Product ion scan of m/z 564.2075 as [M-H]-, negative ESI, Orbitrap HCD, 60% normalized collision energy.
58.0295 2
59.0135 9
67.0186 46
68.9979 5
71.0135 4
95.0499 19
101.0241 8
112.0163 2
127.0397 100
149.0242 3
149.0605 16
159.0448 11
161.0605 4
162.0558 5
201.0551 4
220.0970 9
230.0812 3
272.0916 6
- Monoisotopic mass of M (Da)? 565.2159
- Formulas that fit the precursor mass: C27H35NO12 (-2.0 ppm), C32H34ClF2N3S (+3.1 ppm), C19H35F3N5O9P (+4.1 ppm); 236 CHNOPSFCl formulas within 5 ppm
- What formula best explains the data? C27H35NO12
- Which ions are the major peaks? 159.0448 C10H7O2-, 149.0605 C9H9O2-, 127.0397 C6H7O3-, 95.0499 C6H7O-, 67.0186 C4H3O-
- Do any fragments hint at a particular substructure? 59.0135 = acetate or sugar cross-ring ion
- Compute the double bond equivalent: 11
- Molecule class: Prenol lipids / Terpene glycosides
- State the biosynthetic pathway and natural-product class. Alkaloids / Tyrosine alkaloids
- Which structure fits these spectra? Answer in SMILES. C=CC1C(OC2OC(CO)C(O)C(O)C2O)OC=C(C(=O)OC)C1CC1c2cc(O)c(O)cc2CCN1C(C)=O
- Which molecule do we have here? Ipecoside
